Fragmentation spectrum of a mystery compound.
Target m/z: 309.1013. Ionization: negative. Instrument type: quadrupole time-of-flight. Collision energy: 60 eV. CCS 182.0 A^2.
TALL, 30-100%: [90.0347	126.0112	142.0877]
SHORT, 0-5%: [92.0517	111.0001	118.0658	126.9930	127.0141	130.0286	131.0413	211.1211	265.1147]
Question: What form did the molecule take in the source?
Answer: [M-H]-
Question: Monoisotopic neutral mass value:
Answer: 310.1084
Question: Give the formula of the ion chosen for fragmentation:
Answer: C15H18ClN2O3-
Question: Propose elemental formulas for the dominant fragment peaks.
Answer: 142.0877 C7H12NO2-, 130.0286 C8H4NO-, 126.0112 C6H5ClN-, 118.0658 C8H8N-, 90.0347 C6H4N-
Question: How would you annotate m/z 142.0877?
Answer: C7H12NO2-
Question: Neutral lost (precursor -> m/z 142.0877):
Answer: C8H6ClNO
Question: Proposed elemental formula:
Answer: C15H19ClN2O3
Question: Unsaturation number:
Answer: 7
Question: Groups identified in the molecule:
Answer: carboxylic acid; amide; aniline nitrogen; benzene ring; piperidine; aryl chloride
Question: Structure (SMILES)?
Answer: CC1CN(C(=O)CNc2ccccc2Cl)CCC1C(=O)O
